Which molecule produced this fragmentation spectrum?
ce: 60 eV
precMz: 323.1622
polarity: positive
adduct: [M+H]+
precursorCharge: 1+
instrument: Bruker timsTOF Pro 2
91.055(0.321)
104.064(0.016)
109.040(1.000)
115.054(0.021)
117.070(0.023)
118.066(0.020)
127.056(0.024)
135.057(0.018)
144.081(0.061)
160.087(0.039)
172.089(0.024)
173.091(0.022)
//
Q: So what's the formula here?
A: C17H18N6O
Q: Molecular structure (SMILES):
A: Cc1cc(C(=O)N2CCn3c(Cc4ccccc4)nnc3C2)[nH]n1
